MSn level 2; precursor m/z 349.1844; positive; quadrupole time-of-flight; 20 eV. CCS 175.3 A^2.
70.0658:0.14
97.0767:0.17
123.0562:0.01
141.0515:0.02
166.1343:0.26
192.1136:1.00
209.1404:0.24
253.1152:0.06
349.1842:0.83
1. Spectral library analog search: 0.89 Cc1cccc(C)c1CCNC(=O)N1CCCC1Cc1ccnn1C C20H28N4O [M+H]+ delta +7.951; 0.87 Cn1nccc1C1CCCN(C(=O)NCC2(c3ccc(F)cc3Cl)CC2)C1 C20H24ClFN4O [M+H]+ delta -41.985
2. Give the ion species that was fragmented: [M+H]+
3. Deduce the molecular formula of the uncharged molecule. C18H22F2N4O
4. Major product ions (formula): 209.1404 C10H17N4O+, 192.1136 C10H14N3O+, 166.1343 C9H16N3+, 97.0767 C5H9N2+, 70.0658 C4H8N+
5. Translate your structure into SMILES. N1(C(=O)NC(C)c2cccc(F)c2F)CCCC1Cc1ccnn1C
